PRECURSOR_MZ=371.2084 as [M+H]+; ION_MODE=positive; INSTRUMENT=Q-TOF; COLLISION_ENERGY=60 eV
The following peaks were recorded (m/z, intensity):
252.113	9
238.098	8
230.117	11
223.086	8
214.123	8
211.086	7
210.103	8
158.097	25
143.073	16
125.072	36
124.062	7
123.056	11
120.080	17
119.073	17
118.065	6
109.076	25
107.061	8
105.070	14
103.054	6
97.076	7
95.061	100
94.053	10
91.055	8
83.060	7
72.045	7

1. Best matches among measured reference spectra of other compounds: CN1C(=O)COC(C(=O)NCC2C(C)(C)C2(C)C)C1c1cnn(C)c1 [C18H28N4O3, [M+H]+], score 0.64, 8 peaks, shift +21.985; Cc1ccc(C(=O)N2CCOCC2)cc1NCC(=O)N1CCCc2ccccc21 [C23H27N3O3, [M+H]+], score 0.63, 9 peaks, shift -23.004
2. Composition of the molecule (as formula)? C20H26N4O3
3. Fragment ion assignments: 158.097 C11H12N+; 125.072 C6H9N2O+; 95.061 C5H7N2+
4. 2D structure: CCc1ccc(CC)c(NC(=O)C2OCC(=O)N(C)C2c2cnn(C)c2)c1
